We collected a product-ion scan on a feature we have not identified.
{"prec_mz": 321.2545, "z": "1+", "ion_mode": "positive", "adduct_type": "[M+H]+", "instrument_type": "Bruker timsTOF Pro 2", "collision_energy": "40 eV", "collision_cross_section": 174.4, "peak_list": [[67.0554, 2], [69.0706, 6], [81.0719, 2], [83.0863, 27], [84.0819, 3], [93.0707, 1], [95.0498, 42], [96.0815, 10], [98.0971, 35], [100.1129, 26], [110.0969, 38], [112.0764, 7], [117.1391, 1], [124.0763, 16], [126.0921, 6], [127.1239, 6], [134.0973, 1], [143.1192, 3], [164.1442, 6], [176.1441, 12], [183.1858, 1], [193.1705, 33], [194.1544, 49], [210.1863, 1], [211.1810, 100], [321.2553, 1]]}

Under [M+H]+, neutral M equals 321.2545 - 1.0073 = 320.2472 Da.
Mass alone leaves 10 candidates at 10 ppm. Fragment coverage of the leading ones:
C12H32N8S +0.5 ppm, 59%
C16H33FN2O3 -0.9 ppm, 25%
C19H32N2O2 +2.6 ppm, 100%
C12H29FN8O +7.5 ppm, 62%
C14H30F2N6 -8.7 ppm, 59%
Formula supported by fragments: C19H32N2O2, +2.6 ppm, RDBE 5.
Peak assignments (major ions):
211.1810 C12H23N2O+, loss of C7H10O
194.1544 C12H20NO+, loss of C7H13NO
193.1705 C12H21N2+, loss of C7H12O2
95.0498 C6H7O+, loss of C13H26N2O
83.0863 C6H11+, loss of C13H22N2O2
69.0706 C5H9+, loss of C14H24N2O2
Q: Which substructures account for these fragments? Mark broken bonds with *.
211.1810 *N1CCCCCCNC(=O)C2CCCC21
83.0863 *C(C)CC(=C)C
The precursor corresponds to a C19H32N2O2 species with structure C=C(C)CC(C)C(=O)N1CCCCCCNC(=O)C2CCCC21.
